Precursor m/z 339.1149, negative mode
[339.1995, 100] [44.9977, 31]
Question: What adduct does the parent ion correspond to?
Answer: [M+Cl]-
Question: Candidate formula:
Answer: C13H24N2O4S
Question: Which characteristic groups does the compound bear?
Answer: amide, sulfonamide, piperidine
Question: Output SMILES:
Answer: CC1CC(C(=O)NC2CCCN(S(C)(=O)=O)C2)CCO1
Question: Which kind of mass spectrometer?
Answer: Orbitrap ID-X
Question: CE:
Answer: NCE 20%
